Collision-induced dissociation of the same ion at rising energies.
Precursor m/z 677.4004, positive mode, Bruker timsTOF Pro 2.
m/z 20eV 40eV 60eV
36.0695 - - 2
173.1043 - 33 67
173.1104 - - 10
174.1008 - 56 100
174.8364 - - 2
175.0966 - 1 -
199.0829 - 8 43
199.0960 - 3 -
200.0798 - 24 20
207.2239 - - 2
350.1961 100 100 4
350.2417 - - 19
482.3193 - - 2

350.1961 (C18H25N5NaO+) rules the low-energy spectrum, and 174.1008 (C8H13N3Na+) rules the high-energy one.
ADDUCT	[2M+Na]+
FRAGMENTS	350.1961 C18H25N5NaO+; 200.0798 C9H11N3NaO+; 199.0829 C10H12N2NaO+; 174.1008 C8H13N3Na+; 173.1043 C9H14N2Na+
FORMULA	C18H25N5O
SMILES	n1c(CNC(=O)NC(CCC)c2ccccn2)cccc1N(C)C
